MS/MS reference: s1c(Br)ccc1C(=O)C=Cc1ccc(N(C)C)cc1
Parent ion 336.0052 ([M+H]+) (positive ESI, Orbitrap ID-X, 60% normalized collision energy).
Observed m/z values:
abundant: 146.0965 / 188.9006. less abundant: 107.0730 / 131.0730 / 160.0758 / 174.0916 / 199.0453. low abundance: 116.9336.
